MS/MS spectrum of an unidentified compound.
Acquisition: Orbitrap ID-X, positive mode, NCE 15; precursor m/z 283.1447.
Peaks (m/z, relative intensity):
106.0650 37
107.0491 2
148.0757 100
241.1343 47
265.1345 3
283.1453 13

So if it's [M+H]+, the molecule itself is 283.1447 - 1.0073 = 282.1374 Da.
Q: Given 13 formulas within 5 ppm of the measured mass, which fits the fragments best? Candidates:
C8H20FN6O2P +1.7 ppm, 79%
C17H18N2O2 +2.1 ppm, 100%
C7H16F2N8O2 +3.5 ppm, 79%
The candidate C17H18N2O2 wins on explained fragment intensity; error +2.1 ppm, RDBE 10.
Diagnostic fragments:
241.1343 C15H17N2O+, loss of ketene (C2H2O)
148.0757 C9H10NO+, loss of C8H9NO
106.0650 C7H8N+, loss of C10H11NO2
Compound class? Diphenylmethanes
Answer: 4',4''-Methylenebis(acetanilide); C17H18N2O2; CC(=O)Nc1ccc(Cc2ccc(NC(C)=O)cc2)cc1
